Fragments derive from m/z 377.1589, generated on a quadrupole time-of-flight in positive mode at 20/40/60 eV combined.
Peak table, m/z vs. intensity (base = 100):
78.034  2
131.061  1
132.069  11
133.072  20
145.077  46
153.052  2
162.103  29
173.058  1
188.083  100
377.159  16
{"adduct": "[M+H]+", "formula": "C19H19F3N4O", "rdbe": "11", "smiles": "CC(NC(=O)NCCc1cn2ccccc2n1)c1cccc(C(F)(F)F)c1"}
